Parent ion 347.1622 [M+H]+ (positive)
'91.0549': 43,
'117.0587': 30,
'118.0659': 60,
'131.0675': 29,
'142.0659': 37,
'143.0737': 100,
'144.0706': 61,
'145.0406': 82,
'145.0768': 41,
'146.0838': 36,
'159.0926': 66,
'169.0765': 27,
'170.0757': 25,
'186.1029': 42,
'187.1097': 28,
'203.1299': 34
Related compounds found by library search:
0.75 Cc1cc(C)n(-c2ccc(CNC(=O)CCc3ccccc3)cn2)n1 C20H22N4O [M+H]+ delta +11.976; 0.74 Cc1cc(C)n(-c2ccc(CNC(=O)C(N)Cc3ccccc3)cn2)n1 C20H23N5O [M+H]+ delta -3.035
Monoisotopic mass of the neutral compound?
346.1542
Candidate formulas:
C19H18N6O (+2.1 ppm), C14H28ClFO6 (-2.7 ppm), C11H22F4N6S (-3.9 ppm), C24H20F2 (+4.7 ppm), C12H23N6O4P (+8.9 ppm); 65 CHNOPSFCl formulas within 10 ppm
What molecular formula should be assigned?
C19H18N6O
Major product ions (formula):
203.1299 C11H15N4+, 186.1029 C11H12N3+, 145.0406 C8H5N2O+
What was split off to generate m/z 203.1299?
C8H4N2O
Proposed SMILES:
Cc1cc(C)n(-c2ccc(CNC(=O)c3n[nH]c4ccccc34)cn2)n1
MS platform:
Bruker timsTOF Pro 2
Which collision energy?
60 eV
Collision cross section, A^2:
191.0
